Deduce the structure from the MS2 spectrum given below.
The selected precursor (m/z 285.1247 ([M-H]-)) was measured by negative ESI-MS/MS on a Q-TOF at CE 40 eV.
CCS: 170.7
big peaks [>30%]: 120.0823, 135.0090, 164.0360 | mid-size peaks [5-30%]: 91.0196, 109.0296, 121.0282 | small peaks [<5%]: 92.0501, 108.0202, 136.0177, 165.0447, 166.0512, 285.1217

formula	C16H18N2O3
smiles	CC(C)(CNC(=O)c1ccc(O)cc1O)c1ccncc1
